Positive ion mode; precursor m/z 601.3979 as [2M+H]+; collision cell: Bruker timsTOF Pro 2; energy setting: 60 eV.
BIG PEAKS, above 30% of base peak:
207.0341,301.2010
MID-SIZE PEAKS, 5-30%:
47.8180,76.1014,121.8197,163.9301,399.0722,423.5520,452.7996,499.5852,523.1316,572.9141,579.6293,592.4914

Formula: C17H24N4O
Precursor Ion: C34H49N8O2+
